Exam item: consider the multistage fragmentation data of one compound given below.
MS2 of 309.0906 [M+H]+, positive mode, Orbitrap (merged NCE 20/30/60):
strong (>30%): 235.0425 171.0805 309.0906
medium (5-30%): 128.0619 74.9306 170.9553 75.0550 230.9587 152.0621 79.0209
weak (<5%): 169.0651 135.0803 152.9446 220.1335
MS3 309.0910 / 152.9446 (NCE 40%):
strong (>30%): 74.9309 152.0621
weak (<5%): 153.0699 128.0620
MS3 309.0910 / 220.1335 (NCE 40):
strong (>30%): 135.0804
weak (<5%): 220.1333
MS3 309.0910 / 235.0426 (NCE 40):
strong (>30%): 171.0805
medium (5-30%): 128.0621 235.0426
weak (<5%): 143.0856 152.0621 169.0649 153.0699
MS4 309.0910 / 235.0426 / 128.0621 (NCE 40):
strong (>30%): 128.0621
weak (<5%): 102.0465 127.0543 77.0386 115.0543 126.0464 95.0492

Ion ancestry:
C14H17N2O4S+, minus C2H6N2O gives C12H11O3S+, minus C2H3O3S gives C10H8+
{"formula": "C14H16N2O4S", "smiles": "CN1C(=O)NC2c3ccccc3OC13CCCS(=O)(=O)C23"}
